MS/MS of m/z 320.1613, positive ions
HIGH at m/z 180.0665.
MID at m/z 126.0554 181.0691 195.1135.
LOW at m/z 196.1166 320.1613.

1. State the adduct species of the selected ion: [M+H]+
2. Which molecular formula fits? C16H21N3O4
3. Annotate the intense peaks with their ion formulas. 195.1135 C10H15N2O2+; 180.0665 C9H10NO3+; 126.0554 C6H8NO2+
4. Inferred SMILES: Cc1cc(O)cc(=O)n1CCC(=O)N1CCCC2C(=O)NCC21
5. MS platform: Bruker timsTOF Pro 2
6. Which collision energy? 20 eV
7. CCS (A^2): 179.0
